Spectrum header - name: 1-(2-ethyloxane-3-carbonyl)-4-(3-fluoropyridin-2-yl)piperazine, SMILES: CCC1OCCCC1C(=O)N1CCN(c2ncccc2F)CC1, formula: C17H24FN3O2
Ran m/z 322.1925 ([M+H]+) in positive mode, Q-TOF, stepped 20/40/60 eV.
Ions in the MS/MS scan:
# strong (> 30 %)
139.0677 [C7H8FN2+] / 182.1099 [C9H13FN3+] / 322.1931 [C17H25FN3O2+]
# medium (5–30 %)
95.0865 [C7H11+] / 113.0972 [C7H13O+] / 141.0919 [C8H13O2+] / 208.0891 [C10H11FN3O+]
